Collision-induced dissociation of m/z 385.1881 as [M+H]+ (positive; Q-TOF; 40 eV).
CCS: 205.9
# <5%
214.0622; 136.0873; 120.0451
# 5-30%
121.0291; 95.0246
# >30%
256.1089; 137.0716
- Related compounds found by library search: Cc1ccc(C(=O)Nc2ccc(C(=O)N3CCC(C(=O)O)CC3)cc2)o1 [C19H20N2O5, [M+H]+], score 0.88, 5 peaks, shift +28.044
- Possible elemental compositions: C19H32Cl2F2O (+2.6 ppm), C20H24N4O4 (+2.8 ppm), C20H32O3S2 (+4.0 ppm), C21H25FN4S (+6.3 ppm); 81 CHNOPSFCl formulas within 10 ppm
- Formula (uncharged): C20H24N4O4
- What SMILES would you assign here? CC(C)n1ccc(C(=O)Nc2ccc(C(=O)N3CCC(C(=O)O)CC3)cc2)n1
- Substance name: 1-{4-[1-(propan-2-yl)-1H-pyrazole-3-amido]benzoyl}piperidine-4-carboxylic acid
